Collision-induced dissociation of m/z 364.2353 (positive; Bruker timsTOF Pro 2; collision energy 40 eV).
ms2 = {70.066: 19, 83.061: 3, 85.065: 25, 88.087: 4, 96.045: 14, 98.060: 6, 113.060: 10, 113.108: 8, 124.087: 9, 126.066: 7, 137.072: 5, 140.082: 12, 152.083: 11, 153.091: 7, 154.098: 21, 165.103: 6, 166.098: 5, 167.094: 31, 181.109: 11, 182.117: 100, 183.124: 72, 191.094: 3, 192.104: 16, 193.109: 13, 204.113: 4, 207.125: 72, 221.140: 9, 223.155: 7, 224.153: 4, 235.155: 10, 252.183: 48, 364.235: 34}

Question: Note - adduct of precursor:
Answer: [M+H]+
Question: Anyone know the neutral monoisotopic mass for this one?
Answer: 363.2270
Question: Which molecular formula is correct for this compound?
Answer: C18H29N5O3
Question: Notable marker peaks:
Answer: 70.066 = pyrrolinium (proline/pyrrolidine immonium)
Question: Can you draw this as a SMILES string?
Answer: CN(C)c1nc(CN(C)C2CCN(C(=O)C3CCCOC3)C2)cc(=O)[nH]1
Question: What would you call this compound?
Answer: 2-(dimethylamino)-6-({methyl[1-(oxane-3-carbonyl)pyrrolidin-3-yl]amino}methyl)-3,4-dihydropyrimidin-4-one
